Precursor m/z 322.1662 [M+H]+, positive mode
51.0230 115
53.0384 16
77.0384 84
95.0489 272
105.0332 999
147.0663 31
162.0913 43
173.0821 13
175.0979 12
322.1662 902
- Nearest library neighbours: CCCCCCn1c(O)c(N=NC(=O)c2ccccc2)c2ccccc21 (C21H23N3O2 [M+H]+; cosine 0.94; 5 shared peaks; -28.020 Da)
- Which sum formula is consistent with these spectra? C18H19N5O
- Degrees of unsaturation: 12
- What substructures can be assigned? amide, benzene ring, pyrimidine
- Identify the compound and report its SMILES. O=C(c1ccccc1)N1CCCN(c2ncnc3[nH]ccc23)CC1
- MS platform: Orbitrap ID-X, MSn scans merged into one pseudo-MS2
- CE: merged NCE 15/20/40/45/60
